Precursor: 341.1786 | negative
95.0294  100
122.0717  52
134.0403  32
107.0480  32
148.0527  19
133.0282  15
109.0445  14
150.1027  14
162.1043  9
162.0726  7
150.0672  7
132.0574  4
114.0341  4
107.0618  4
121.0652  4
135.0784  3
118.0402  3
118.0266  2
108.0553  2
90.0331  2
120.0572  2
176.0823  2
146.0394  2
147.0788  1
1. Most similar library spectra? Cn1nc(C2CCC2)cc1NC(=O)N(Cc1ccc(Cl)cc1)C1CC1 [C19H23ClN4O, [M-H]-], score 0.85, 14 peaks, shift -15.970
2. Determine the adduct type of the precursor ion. [M-H]-
3. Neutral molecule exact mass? 342.1856
4. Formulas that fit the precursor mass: C19H23FN4O (+0.8 ppm), C11H27FN6O3S (+2.7 ppm), C12H20F2N10 (+5.3 ppm), C13H25F3N4O3 (-5.8 ppm); 43 CHNOPSFCl formulas within 10 ppm
5. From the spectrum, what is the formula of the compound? C19H23FN4O
6. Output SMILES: Cn1nc(C2CCC2)cc1NC(=O)N(Cc1ccc(F)cc1)C1CC1
7. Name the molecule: 3-(3-cyclobutyl-1-methyl-1H-pyrazol-5-yl)-1-cyclopropyl-1-[(4-fluorophenyl)methyl]urea
8. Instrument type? Bruker timsTOF Pro 2
9. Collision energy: 60 eV
10. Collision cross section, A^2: 191.0
